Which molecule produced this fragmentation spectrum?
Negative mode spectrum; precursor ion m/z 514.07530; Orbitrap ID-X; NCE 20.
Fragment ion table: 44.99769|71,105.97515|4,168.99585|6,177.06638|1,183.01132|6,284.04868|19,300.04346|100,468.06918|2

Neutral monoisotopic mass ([M+HCOO]-): 514.07530 - 44.9982 = 469.0771 Da
Formula: C22H19N3O5S2, +1.0 ppm, RDBE 15 (one of 189 candidates at 5 ppm).
Breaking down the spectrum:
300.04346 C14H10N3O3S-, loss of C9H10O4S
284.04868 C14H10N3O2S-, loss of C9H10O5S
183.01132 C8H7O3S-, loss of C15H13N3O4S
168.99585 C7H5O3S-, loss of C16H15N3O4S
105.97515 C5NS-, loss of C18H20N2O7S
Fragment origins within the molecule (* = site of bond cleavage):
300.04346 *Oc1cc(-n2cnc3cc(OC)c(OC)cc32)sc1C#N
284.04868 *c1cc(-n2cnc3cc(OC)c(OC)cc32)sc1C#N
183.01132 *OCc1ccccc1S(C)(=O)=O
168.99585 *OCc1ccccc1S(*)(=O)=O
Name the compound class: Organoheterocyclic compounds / Benzimidazoles
With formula C22H19N3O5S2, the structure that explains the spectrum is COc1cc2ncn(-c3cc(OCc4ccccc4S(C)(=O)=O)c(C#N)s3)c2cc1OC.
